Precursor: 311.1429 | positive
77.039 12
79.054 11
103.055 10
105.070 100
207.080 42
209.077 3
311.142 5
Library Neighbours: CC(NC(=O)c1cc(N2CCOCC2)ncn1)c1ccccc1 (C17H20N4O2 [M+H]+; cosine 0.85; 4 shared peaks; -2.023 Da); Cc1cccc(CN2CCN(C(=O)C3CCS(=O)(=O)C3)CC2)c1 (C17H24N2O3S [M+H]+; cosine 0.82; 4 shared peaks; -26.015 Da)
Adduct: [M+H]+
Candidate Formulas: C15H22N2O3S (+1.6 ppm), C12H20F6O2 (-3.6 ppm), C13H19FN6S (-6.4 ppm), C7H18F4N6O3 (-6.5 ppm), C15H22F4S (-7.1 ppm); 37 CHNOPSFCl formulas within 10 ppm
Formula: C15H22N2O3S
Fragments: 105.070 C8H9+, 103.055 C8H7+, 79.054 C6H7+, 77.039 C6H5+
Smiles: CC(c1ccccc1)N(C)CC(=O)NC1CCS(=O)(=O)C1
Instrument: Bruker timsTOF Pro 2
Collision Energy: 20/40/60 eV combined
Ccs: 174.7
